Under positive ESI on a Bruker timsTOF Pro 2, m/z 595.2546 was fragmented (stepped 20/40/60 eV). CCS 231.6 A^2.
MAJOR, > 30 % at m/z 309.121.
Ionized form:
[2M+Na]+
Monoisotopic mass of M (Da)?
286.1317
Which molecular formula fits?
C16H18N2O3
How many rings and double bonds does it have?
9
